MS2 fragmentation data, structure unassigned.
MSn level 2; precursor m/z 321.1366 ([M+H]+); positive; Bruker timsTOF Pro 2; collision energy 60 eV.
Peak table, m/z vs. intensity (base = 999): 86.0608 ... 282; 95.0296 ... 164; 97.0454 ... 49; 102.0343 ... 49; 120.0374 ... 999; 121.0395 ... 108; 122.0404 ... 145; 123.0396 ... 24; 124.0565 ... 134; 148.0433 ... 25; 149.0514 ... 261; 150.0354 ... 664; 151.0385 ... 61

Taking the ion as [M+H]+, the neutral mass is 321.1366 - 1.0073 = 320.1293 Da.
49 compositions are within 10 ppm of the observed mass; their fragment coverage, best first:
C9H18FN8O2P +5.9 ppm, 100%
C15H17FN4O3 +2.7 ppm, 99%
C13H14F2N8 -5.1 ppm, 88%
C13H22FN2O4P -2.5 ppm, 75%
Equal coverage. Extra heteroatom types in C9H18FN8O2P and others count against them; C15H17FN4O3 stands (+2.7 ppm, RDBE 9).
Explaining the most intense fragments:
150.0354 C8H5FNO+, loss of C7H13N3O2
149.0514 C8H6FN2+, loss of C7H12N2O3
122.0404 C7H5FN+, loss of C8H13N3O3
95.0296 C6H4F+, loss of C9H14N4O3
86.0608 C4H8NO+, loss of C11H10FN3O2
Substructure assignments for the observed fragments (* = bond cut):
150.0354 *C(=O)NC(*)c1ccccc1F
122.0404 *NC(*)c1ccccc1F
95.0296 *c1ccccc1F
86.0608 *C1CNCCO1
Best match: N-[(2-fluorophenyl)(5-methyl-1,2,4-oxadiazol-3-yl)methyl]morpholine-2-carboxamide (C15H17FN4O3), SMILES Cc1nc(C(NC(=O)C2CNCCO2)c2ccccc2F)no1
